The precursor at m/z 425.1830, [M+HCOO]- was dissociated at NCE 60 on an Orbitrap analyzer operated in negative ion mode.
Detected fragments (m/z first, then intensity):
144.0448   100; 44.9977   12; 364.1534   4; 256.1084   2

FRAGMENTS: 144.0448 C9H6NO-
FORMULA: C21H24N4O3
SMILES: COc1ccc2[nH]cc(CC(=O)N3CCN(C(=O)c4cccn4C)CC3)c2c1
